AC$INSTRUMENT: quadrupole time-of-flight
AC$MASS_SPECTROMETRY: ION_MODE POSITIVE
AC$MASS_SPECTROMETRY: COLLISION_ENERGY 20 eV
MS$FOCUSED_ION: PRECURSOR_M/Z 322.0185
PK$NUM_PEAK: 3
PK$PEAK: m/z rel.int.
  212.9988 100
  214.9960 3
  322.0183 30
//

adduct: [M+H]+
neutral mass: 321.0106
precursor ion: C11H14Cl2N3O2S+
fragments: 212.9988 C9H7Cl2N2+
formula: C11H13Cl2N3O2S
rdbe: 6
groups: sulfonamide, benzene ring, imidazole, aryl chloride
smiles: CCS(=O)(=O)NC(C)c1nc2cc(Cl)c(Cl)cc2[nH]1
